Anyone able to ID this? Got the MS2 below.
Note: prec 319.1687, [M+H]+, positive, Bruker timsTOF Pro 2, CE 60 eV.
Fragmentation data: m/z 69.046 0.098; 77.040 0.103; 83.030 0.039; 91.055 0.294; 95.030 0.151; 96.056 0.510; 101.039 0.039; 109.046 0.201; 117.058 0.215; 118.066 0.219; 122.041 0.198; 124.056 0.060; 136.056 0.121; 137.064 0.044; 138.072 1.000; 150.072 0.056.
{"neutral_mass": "318.1604", "precursor_ion": "C15H20FN6O+", "diagnostic_ions": "109.046 = fluorobenzyl", "formula": "C15H19FN6O", "groups": "aniline nitrogen, urea, benzene ring, piperazine, aryl fluoride", "name": "4-(2-fluorophenyl)-N-[(1-methyl-1H-1,2,4-triazol-3-yl)methyl]piperazine-1-carboxamide", "smiles": "n1cn(C)nc1CNC(=O)N1CCN(c2ccccc2F)CC1"}
